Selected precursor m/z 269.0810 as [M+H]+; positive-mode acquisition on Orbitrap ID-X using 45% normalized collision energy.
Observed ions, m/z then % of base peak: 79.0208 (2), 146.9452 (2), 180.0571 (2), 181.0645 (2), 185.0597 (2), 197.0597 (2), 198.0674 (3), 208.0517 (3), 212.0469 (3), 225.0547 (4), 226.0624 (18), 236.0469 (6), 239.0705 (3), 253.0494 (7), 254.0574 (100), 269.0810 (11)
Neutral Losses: CH3 (a methyl radical) to 254.0574; CH2O (formaldehyde) to 239.0705
Formula: C16H12O4
Groups: ketone; phenol; methoxy; benzene ring
Smiles: COc1c(C)c(O)cc2c1C(=O)c1ccccc1C2=O
Name: Rubiadin 1-methyl ether
Reported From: Morinda lucida, Morinda citrifolia, among others
